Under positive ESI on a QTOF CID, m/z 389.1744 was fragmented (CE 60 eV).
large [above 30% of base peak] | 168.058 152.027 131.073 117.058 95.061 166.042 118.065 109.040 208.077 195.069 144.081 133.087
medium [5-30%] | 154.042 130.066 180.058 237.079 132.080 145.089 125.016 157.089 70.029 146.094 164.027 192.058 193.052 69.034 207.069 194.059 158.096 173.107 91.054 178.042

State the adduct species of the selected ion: [M+H]+. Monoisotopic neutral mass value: 388.1666. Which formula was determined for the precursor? C20H26ClN4O2+. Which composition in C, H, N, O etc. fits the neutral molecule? C20H25ClN4O2. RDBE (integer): 10. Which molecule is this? 1-(5-chloro-2-methylphenyl)-4-[(2S,3S)-2-(1-methyl-1H-pyrazol-4-yl)oxolane-3-carbonyl]piperazine. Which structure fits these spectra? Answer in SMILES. Cc1ccc(Cl)cc1N1CCN(C(=O)C2CCOC2c2cnn(C)c2)CC1.
